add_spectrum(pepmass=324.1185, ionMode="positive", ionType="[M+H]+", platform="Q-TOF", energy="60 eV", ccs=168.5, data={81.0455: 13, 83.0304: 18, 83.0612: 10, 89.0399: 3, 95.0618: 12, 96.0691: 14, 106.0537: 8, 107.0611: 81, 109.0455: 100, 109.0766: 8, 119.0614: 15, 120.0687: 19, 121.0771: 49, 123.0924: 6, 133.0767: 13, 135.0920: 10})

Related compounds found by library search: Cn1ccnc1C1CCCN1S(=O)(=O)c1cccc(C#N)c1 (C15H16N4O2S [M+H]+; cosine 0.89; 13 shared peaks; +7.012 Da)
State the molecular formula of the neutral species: C15H18FN3O2S
Give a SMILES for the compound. Cc1cc(F)ccc1S(=O)(=O)N1CCCC1c1nccn1C
